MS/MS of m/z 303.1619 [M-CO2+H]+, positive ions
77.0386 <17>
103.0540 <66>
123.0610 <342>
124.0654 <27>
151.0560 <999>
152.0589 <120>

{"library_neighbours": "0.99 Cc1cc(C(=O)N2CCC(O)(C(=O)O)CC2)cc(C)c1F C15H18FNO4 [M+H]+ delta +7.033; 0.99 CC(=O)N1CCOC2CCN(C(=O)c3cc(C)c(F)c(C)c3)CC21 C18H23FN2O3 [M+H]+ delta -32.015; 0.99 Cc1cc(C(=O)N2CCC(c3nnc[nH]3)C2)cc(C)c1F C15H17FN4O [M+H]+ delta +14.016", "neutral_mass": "346.1441", "candidate_formulas": "C17H19FN4O3 (+1.0 ppm), C15H21F3N4S (+1.6 ppm), C9H23FN6O5S (+2.8 ppm), C11H28Cl2N6S (-8.3 ppm), C14H23FN4O3S (-8.8 ppm); 70 CHNOPSFCl formulas within 10 ppm", "formula": "C17H19FN4O3", "fragments": "151.0560 C9H8FO+; 123.0610 C8H8F+; 103.0540 C8H7+", "smiles": "Cc1cc(C(=O)N2CCC(n3cc(C(=O)O)nn3)CC2)cc(C)c1F", "instrument": "Bruker timsTOF Pro 2", "collision_energy": "40 eV", "ccs": "168.9"}
